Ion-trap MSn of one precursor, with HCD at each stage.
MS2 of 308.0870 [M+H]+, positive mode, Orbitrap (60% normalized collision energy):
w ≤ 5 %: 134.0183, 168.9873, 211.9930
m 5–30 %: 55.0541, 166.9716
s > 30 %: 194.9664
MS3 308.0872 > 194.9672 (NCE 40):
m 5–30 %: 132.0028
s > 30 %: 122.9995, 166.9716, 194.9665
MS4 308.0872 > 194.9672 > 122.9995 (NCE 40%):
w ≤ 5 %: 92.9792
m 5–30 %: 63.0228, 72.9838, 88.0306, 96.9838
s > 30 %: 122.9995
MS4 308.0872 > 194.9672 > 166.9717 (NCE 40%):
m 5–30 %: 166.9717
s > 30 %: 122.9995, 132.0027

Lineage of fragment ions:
C16H19ClNOS+ -(C7H15N)-> C9H4ClOS+ -(CO)-> C8H4ClS+
Molecular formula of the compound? C16H18ClNOS
Please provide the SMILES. CC1CCCC(C)N1C(=O)c1sc2ccccc2c1Cl
